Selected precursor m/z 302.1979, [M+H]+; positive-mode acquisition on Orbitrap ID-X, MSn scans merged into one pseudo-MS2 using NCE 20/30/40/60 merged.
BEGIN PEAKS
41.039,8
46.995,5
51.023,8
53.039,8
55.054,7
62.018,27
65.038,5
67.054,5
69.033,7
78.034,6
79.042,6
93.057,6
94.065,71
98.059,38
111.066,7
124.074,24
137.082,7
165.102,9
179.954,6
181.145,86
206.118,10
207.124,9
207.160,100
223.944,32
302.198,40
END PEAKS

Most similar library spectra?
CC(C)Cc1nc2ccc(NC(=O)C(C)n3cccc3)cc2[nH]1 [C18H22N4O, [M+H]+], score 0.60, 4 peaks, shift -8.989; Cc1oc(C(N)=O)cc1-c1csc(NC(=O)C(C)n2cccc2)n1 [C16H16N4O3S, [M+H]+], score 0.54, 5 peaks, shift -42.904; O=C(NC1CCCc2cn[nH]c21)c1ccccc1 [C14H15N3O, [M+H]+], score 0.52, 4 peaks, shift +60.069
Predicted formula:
C16H23N5O
Elucidated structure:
CC(C(=O)Nc1n[nH]c(CCC2CCCC2)n1)n1cccc1
